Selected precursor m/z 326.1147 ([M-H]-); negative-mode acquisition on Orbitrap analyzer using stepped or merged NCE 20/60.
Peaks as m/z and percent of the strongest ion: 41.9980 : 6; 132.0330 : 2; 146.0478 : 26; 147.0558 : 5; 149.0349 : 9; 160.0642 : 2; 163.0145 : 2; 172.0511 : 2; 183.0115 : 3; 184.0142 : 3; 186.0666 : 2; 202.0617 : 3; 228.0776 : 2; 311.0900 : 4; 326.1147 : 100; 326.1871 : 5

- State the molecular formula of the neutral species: C17H17N3O4
- Diagnostic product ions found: 41.9980 = cyanate
- Groups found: amide; benzene ring; morpholine; furan; imidazole
- Molecular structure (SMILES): Cn1c(=O)[nH]c2ccc(C(=O)N3CCOC(c4ccco4)C3)cc21
